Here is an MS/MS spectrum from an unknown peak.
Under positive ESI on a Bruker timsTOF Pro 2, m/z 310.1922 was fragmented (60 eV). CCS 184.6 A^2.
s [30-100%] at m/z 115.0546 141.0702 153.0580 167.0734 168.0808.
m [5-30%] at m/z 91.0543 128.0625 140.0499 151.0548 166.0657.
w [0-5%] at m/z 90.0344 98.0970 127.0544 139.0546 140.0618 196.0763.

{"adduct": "[M+H]+", "neutral_mass": "309.1841", "precursor_ion": "C19H24N3O+", "fragments": "168.0808 C12H10N+; 167.0734 C12H9N+; 153.0580 C11H7N+", "formula": "C19H23N3O", "rdbe": "10", "groups": "amide; secondary amine; benzene ring; pyridine; piperidine", "smiles": "Cc1nc(-c2ccccc2)ccc1C(=O)NC1CNCCC1C"}
